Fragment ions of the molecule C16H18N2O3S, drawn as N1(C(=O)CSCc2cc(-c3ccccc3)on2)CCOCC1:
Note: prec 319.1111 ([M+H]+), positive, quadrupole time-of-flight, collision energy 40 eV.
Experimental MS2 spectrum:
Mz 204.048 Int 53 "C11H10NOS+"; Mz 190.033 Int 9 "C10H8NOS+"; Mz 186.038 Int 46 "C11H8NS+"; Mz 163.022 Int 4; Mz 160.039 Int 4; Mz 159.027 Int 10; Mz 158.061 Int 16 "C10H8NO+"; Mz 149.042 Int 4; Mz 135.027 Int 4; Mz 132.049 Int 4 "C5H10NOS+"; Mz 130.066 Int 100 "C9H8N+"; Mz 128.050 Int 6 "C9H6N+"; Mz 115.055 Int 25; Mz 105.034 Int 61; Mz 103.055 Int 8; Mz 100.076 Int 16 "C5H10NO+"; Mz 91.055 Int 48; Mz 88.076 Int 20 "C4H10NO+"; Mz 86.061 Int 5 "C4H8NO+"; Mz 77.039 Int 9 "C6H5+"
Ion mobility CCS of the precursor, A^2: 175.0
